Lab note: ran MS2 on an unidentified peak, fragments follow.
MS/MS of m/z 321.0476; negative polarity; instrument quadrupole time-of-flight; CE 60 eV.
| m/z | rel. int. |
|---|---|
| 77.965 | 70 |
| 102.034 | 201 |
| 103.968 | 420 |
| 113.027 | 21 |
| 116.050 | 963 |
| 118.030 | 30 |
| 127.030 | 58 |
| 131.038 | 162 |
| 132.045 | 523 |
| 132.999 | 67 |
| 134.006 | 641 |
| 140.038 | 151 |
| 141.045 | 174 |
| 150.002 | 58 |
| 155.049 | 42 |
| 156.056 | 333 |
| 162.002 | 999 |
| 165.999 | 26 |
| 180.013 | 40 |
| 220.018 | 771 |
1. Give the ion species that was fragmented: [M-H]-
2. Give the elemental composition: C13H14N4O2S2
3. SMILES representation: C(#N)c1ccc(C)c(S(=O)(=O)Nc2nnc(C(C)C)s2)c1
